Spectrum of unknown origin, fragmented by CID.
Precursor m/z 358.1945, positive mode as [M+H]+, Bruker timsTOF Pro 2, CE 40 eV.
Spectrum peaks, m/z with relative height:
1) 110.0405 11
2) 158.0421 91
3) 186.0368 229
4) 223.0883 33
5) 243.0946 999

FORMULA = C17H25F2N3O3
SMILES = CC1CN(CCN(C)C(=O)c2ccnc(OCC(F)F)c2)CC(C)O1
